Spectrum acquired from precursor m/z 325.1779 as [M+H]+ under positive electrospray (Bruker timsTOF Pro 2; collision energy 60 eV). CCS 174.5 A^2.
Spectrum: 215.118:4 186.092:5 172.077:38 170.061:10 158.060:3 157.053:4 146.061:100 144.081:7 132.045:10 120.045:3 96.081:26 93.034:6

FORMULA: C17H20N6O
SMILES: c1ccc2oc(C3CCCN(Cc4nnnn4C4CC4)C3)nc2c1
